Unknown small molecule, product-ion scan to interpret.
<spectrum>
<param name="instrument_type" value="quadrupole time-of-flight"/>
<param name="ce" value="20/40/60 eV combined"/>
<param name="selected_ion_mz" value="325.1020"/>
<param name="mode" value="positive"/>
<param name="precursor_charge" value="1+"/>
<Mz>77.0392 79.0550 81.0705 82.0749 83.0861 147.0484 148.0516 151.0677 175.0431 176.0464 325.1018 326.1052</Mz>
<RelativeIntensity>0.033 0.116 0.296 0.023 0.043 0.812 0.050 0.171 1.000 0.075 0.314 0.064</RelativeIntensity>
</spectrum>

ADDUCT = [M+H]+
PRECURSOR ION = C15H18FN2O3S+
FORMULA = C15H17FN2O3S
RDBE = 8
SMILES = Cc1ccc(F)c(-c2noc(CC3CCCS(=O)(=O)C3)n2)c1
